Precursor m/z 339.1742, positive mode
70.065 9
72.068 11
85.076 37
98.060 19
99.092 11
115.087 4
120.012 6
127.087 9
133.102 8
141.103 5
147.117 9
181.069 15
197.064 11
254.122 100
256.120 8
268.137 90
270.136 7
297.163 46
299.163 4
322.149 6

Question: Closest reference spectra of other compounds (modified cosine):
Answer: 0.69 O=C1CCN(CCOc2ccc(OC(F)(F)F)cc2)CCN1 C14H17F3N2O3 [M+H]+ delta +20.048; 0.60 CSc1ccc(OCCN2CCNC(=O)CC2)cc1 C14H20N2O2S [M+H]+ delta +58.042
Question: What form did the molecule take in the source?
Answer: [M+H]+
Question: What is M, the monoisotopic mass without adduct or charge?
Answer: 338.1664
Question: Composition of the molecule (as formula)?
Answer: C17H26N2O3S
Question: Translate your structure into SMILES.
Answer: CC(C)(C)c1ccc(S(=O)(=O)CCN2CCNC(=O)CC2)cc1
Question: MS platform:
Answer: Bruker timsTOF Pro 2
Question: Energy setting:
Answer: 40 eV
Question: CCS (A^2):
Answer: 189.6
